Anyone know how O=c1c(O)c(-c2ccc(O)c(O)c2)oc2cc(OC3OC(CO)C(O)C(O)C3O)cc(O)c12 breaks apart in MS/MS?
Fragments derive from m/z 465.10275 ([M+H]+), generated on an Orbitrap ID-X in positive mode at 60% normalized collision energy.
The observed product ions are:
MZ	height	label
111.00712	0.028	C5H3O3+
121.02778	0.027
137.02285	0.061
153.01769	0.081	C7H5O4+
165.01766	0.066	C8H5O4+
183.02853	0.022
201.05417	0.033
229.04925	0.114
247.05943	0.022
257.04410	0.085	C14H9O5+
285.03933	0.047	C15H9O6+
303.04980	1.000	C15H11O7+
